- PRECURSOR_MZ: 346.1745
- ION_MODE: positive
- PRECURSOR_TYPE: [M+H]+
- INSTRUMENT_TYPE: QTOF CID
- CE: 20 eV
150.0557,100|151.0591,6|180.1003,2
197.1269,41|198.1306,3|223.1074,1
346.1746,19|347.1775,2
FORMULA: C16H22F3N3O2
SMILES: COc1ccc(CC(=O)NCC2CCCN(CC(F)(F)F)C2)nc1
